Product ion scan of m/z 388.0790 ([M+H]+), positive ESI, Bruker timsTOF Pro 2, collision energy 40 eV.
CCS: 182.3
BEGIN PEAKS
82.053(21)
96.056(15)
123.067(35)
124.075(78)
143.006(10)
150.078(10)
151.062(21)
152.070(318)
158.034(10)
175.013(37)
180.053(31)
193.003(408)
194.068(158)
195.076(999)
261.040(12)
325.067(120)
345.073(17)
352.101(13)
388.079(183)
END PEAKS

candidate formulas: C12H22ClF4NO2S2 (+0.2 ppm), C15H13ClF3N5O2 (+1.9 ppm), C20H16Cl2FN3 (+3.1 ppm), C10H19ClF4N3O4P (-5.3 ppm), C14H13N9OS2 (+8.5 ppm); 171 CHNOPSFCl formulas within 10 ppm
formula: C15H13ClF3N5O2
precursor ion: C15H14ClF3N5O2+
fragments: 194.068 C7H8N5O2+, 193.003 C8H5ClF3+
groups: benzene ring; imidazole; pyrimidine; trifluoromethyl; aryl chloride
smiles: Cn1c(NCc2ccc(Cl)c(C(F)(F)F)c2)nc2c1c(=O)[nH]c(=O)n2C
